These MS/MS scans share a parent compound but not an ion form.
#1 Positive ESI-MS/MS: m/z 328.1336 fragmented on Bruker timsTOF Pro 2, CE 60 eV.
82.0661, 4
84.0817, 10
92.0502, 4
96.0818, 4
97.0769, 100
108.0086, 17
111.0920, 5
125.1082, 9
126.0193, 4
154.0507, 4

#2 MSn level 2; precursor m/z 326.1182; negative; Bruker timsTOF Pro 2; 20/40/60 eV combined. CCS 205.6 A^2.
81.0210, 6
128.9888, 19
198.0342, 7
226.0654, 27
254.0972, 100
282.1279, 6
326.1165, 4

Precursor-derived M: 327.1263 from 328.1336 as [M+H]+; 327.1255 from 326.1182 as [M-H]-.
Question: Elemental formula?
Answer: C14H21N3O4S
Question: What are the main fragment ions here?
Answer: from the [M-H]- precursor, 282.1279 C13H20N3O2S-, 254.0972 C11H16N3O2S-, 226.0654 C9H12N3O2S-, 128.9888 C4H3NO2S-
Question: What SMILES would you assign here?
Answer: CCn1cc(S(=O)(=O)N2CCN(C3CC3)CC2)cc1C(=O)O
